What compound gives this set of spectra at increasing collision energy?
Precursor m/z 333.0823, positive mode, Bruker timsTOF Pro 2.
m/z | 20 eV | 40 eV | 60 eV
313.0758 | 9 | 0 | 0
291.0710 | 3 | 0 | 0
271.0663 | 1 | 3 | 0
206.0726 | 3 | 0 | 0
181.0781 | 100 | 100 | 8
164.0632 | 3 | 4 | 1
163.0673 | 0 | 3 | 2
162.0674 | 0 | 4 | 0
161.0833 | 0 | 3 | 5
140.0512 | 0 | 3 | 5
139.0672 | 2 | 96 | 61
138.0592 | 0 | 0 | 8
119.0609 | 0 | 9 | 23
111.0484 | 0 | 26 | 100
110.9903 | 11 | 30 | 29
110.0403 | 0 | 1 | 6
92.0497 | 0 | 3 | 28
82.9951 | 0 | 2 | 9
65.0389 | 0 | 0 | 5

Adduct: [M+H]+
Fragments: 181.0781 C9H10FN2O+, 139.0672 C7H8FN2+, 119.0609 C7H7N2+, 92.0497 C6H6N+
Formula: C15H13FN4O2S
Smiles: CC(=O)Nc1ccc(F)c(NCc2noc(-c3ccsc3)n2)c1
Name: N-[4-fluoro-3-({[5-(thiophen-3-yl)-1,2,4-oxadiazol-3-yl]methyl}amino)phenyl]acetamide
